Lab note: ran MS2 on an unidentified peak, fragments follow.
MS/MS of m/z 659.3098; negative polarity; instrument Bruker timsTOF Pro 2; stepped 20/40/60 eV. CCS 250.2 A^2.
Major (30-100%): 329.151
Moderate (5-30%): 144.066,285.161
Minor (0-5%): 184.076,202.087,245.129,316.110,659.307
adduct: [2M-H]-
formula: C18H22N2O4
name: 2-{4-[2-(7-ethyl-1H-indol-3-yl)acetyl]morpholin-2-yl}acetic acid
smiles: CCc1cccc2c(CC(=O)N3CCOC(CC(=O)O)C3)c[nH]c12
